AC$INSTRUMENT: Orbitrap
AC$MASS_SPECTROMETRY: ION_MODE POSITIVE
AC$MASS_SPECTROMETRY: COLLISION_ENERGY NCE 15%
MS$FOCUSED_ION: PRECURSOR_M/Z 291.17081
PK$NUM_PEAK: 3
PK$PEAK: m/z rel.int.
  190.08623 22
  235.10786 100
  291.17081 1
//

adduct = [M+H]+
neutral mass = 290.1630
candidate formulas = C16H22N2O3 (+1.7 ppm), C13H23FN2O4 (-2.2 ppm), C14H24F2N2S (+2.4 ppm), C14H27O4P (-4.0 ppm); 7 CHNOPSFCl formulas within 5 ppm
formula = C16H22N2O3
fragments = 235.10786 C12H15N2O3+; 190.08623 C11H12NO2+
smiles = CC(C)(C)OC(=O)CN1C(=O)C(N)CCc2ccccc21
